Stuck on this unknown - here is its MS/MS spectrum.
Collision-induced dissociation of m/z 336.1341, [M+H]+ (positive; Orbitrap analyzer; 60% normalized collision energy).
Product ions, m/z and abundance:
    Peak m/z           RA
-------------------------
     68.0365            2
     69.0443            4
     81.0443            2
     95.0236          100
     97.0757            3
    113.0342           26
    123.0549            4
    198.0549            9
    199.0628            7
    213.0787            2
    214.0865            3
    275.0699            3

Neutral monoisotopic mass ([M+H]+): 336.1341 - 1.0073 = 335.1268 Da
Tolerance 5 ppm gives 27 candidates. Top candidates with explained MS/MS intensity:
C19H17N3O3 -0.5 ppm, 100%
C9H15F2N9O3 +0.7 ppm, 100%
C11H21N5O5S +1.4 ppm, 100%
C13H18N7O2P +2.6 ppm, 100%
Result: C19H17N3O3 (-0.5 ppm, RDBE 13). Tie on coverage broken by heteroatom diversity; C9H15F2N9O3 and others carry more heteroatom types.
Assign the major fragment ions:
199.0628 C12H9NO2+, loss of C7H9N2O
198.0549 C12H8NO2+, loss of C7H10N2O
123.0549 C6H7N2O+, loss of C13H11NO2
97.0757 C5H9N2+, loss of C14H9NO3
95.0236 C4H3N2O+, loss of C15H15NO2
69.0443 C3H5N2+, loss of C16H13NO3
Pieces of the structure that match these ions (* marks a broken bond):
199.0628 *Nc1cc2oc3ccccc3c2cc1O*
198.0549 *Nc1cc2oc3ccccc3c2cc1O*
123.0549 *C(=O)c1ccnn1CC
97.0757 *c1ccnn1CC
Answer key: 1-ethyl-N-(2-methoxydibenzo[b,d]furan-3-yl)-1H-pyrazole-5-carboxamide (C19H17N3O3); SMILES CCn1nccc1C(=O)Nc1cc2oc3ccccc3c2cc1OC
